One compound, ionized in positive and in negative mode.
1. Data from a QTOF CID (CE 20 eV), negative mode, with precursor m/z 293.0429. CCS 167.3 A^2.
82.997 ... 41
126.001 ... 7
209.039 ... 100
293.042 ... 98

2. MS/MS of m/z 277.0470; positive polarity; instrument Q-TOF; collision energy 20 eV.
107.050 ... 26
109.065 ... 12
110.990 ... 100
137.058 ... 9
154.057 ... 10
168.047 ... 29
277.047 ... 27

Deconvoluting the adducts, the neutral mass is 294.0502 from 293.0429 as [M-H]-; 294.0503 from 277.0470 as [M+H-H2O]+.
- Which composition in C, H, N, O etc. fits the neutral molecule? C13H14N2O2S2
- Which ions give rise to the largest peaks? from the [M+H-H2O]+ precursor, 168.047 C8H10NOS+; 154.057 C7H10N2S+; 110.990 C5H3OS+
- Give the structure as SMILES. CC(CNC(=O)c1cccs1)NC(=O)c1cccs1
